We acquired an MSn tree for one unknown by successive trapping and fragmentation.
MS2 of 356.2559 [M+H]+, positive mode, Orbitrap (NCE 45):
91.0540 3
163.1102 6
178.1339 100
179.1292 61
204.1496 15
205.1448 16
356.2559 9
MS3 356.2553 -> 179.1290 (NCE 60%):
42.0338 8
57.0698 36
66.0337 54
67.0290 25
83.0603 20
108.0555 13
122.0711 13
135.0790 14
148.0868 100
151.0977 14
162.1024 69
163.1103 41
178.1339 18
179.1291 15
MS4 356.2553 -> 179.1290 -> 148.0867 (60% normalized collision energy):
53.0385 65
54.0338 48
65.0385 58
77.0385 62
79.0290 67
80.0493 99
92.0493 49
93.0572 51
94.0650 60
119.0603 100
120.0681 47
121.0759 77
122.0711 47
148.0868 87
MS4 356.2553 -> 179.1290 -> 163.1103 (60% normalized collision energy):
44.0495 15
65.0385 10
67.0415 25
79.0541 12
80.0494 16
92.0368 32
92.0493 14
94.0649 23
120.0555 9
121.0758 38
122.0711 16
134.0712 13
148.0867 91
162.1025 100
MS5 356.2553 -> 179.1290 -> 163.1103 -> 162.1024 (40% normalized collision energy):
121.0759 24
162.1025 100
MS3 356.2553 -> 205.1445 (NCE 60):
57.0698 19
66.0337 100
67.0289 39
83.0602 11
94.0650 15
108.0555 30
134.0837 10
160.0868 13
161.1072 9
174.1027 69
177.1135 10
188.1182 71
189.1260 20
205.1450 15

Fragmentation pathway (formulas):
C19H30N7+ -(C10H15N3)-> C9H15N4+ -(CH5N)-> C8H10N3+
C19H30N7+ -(C10H15N3)-> C9H15N4+ -(H2N)-> C9H13N3+ -(H)-> C9H12N3+
C19H30N7+ -(C8H13N3)-> C11H17N4+
Question: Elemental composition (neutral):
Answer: C19H29N7
Question: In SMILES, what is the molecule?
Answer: CCNc1cc(C)nc(N2CCN(c3ccc(C(C)(C)C)nn3)CC2)n1
Question: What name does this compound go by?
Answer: 2-[4-(6-tert-butylpyridazin-3-yl)piperazin-1-yl]-N-ethyl-6-methylpyrimidin-4-amine
